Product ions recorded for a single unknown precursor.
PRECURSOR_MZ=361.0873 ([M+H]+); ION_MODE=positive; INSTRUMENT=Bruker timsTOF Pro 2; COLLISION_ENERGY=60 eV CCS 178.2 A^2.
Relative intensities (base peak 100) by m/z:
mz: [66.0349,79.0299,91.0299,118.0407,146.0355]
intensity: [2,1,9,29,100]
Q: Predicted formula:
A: C17H14ClFN4O2
Q: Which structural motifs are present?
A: amide; benzene ring; morpholine; pyrazole; pyrimidine; aryl fluoride; aryl chloride
Q: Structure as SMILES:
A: O=C(c1cnn2cccnc12)N1CCOC(c2ccc(F)cc2Cl)C1
